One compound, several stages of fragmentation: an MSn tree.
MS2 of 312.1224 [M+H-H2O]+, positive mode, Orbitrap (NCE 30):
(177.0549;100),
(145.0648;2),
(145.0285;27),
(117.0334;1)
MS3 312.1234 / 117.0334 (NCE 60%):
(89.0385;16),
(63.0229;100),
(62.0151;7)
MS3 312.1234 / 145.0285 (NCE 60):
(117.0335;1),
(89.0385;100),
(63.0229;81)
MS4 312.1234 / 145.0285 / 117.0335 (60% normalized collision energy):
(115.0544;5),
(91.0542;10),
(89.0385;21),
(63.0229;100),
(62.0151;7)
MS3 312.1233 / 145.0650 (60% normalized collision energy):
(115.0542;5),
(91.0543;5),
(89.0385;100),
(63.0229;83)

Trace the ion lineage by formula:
C18H18NO4+, minus C10H13NO3 gives C8H5O+
C18H18NO4+, minus C9H13NO2 gives C9H5O2+, minus CO gives C8H5O+
C18H18NO4+, minus C8H9NO3 gives C10H9O+
formula	C18H19NO5
name	N-trans-Feruloyloctopamine
smiles	COc1cc(C=CC(=O)NCC(O)c2ccc(O)cc2)ccc1O
